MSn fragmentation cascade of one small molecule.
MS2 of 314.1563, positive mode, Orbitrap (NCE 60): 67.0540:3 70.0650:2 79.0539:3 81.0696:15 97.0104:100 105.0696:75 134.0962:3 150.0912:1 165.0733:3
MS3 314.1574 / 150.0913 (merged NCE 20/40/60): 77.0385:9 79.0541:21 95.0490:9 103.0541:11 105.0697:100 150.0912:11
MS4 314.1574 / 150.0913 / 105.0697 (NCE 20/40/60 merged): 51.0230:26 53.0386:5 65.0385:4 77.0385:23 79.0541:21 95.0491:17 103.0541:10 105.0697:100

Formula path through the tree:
C19H24NOS+, minus C10H12S gives C9H12NO+, minus CH3NO gives C8H9+
1. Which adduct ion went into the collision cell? [M+H]+
2. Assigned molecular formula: C19H23NOS
3. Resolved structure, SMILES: Cc1cccc(CC(=O)NCC2(c3ccsc3)CCCC2)c1
